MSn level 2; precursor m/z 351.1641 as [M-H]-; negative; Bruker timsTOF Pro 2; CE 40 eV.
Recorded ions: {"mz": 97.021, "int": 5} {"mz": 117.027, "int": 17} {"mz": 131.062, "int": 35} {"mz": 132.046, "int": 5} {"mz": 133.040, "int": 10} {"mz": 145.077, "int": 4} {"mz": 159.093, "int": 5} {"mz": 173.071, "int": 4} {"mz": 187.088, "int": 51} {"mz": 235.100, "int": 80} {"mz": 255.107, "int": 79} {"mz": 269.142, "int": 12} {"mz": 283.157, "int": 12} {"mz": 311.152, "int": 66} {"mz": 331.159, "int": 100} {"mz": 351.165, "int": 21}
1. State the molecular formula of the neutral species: C17H22F2N4O2
2. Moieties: amide, piperazine, pyrrolidine, pyrazole
3. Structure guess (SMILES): CC1(CC(=O)N2CC3CCC(C2)N3C(=O)c2cc(C(F)F)[nH]n2)CC1
